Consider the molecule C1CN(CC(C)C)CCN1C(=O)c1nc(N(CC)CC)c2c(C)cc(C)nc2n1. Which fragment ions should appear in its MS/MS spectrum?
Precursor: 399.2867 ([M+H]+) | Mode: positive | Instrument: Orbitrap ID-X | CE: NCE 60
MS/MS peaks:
158.0712	100
127.1229	60
300.1822	55
229.1449	43
71.0602	31
229.1086	23
160.0870	21
272.1508	21
